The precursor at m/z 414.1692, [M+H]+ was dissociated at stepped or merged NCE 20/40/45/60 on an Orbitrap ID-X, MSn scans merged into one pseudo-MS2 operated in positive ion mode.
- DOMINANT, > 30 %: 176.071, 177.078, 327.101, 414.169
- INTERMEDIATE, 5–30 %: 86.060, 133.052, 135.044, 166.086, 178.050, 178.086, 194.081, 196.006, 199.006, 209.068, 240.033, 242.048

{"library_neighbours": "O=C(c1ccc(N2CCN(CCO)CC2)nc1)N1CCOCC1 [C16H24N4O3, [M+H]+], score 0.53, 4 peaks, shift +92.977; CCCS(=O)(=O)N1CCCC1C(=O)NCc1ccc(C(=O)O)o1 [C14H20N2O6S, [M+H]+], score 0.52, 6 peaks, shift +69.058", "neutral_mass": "413.1621", "candidate_formulas": "C18H27N3O6S (-0.3 ppm), C20H24N5O3P (+0.6 ppm), C17H25FN5O4P (-2.2 ppm); 66 CHNOPSFCl formulas within 5 ppm", "formula": "C18H27N3O6S", "fragments": "327.101 C14H19N2O5S+, 177.078 C10H11NO2+, 176.071 C10H10NO2+", "smiles": "COc1ccc(S(=O)(=O)N2CCOCC2)cc1C(=O)NCCN1CCOCC1", "name": "2-methoxy-N-[2-(4-morpholinyl)ethyl]-5-(4-morpholinylsulfonyl)benzamide"}
